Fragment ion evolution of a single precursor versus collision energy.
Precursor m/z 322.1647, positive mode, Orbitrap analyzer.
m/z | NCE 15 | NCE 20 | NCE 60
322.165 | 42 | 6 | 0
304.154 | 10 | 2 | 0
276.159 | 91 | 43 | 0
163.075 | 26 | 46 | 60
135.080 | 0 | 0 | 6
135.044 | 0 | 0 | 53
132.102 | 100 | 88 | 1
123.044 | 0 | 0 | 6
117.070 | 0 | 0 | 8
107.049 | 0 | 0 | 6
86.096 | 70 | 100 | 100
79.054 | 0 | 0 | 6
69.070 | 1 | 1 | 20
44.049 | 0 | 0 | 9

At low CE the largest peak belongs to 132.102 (C6H14NO2+); by high CE, 86.096 (C5H12N+) is largest.
- Which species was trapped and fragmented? [M+H]+
- What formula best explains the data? C17H23NO5
- Class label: Carboxylic acids and derivatives
- Connectivity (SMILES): CCC(C)C(NC(=O)Cc1ccc2c(c1)OCCCO2)C(=O)O
